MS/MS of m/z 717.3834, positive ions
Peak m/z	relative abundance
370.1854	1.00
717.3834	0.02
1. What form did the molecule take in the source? [2M+Na]+
2. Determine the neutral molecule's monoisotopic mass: 347.1957
3. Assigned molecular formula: C17H25N5O3
4. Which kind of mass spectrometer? Bruker timsTOF Pro 2
5. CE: 20 eV
6. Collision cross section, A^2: 268.9
